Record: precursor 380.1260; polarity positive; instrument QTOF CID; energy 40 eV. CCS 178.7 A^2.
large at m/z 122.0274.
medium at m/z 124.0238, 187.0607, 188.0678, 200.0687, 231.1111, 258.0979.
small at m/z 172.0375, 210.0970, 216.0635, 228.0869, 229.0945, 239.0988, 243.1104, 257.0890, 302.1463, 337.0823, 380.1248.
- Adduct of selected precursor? [M+H]+
- Which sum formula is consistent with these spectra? C15H20F3N3O3S
- Molecular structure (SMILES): CN(CC(=O)N1CCN(c2cccc(C(F)(F)F)c2)CC1)S(C)(=O)=O
